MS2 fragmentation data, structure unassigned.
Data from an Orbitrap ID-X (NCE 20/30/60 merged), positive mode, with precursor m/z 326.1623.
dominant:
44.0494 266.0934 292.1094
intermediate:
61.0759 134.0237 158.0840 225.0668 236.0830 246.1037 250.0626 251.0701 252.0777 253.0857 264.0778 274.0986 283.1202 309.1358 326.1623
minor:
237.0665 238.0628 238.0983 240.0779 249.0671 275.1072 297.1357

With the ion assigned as [M+H]+, the free molecule has mass 326.1623 - 1.0073 = 325.1550.
With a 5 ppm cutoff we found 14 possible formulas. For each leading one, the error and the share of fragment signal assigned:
C9H21ClFN9O +2.6 ppm, 71%
C17H19N5O2 +3.5 ppm, 71%
C9H20F5N5O2 +4.0 ppm, 63%
Parsimony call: C17H19N5O2 (+3.5 ppm, RDBE 11) beats C9H21ClFN9O, which covers the fragments equally but needs more heteroatom kinds.
MS2 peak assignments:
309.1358 C17H17N4O2+, loss of ammonia (H3N)
292.1094 C17H14N3O2+, loss of H6N2
283.1202 C15H15N4O2+, loss of C2H5N
266.0934 C15H12N3O2+, loss of C2H8N2
264.0778 C15H10N3O2+, loss of C2H10N2
252.0777 C14H10N3O2+, loss of C3H10N2
251.0701 C14H9N3O2+, loss of C3H11N2
158.0840 C10H10N2+, loss of C7H10N3O2
44.0494 C2H6N+, loss of C15H14N4O2
Parts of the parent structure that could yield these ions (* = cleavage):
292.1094 *CCNc1ccc(NCC*)c2c1C(=O)c1ccncc1C2=O
The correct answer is Pixantrone, C17H19N5O2, SMILES NCCNc1ccc(NCCN)c2c1C(=O)c1ccncc1C2=O.
Compound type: Isoquinolines and derivatives / Isoquinoline quinones
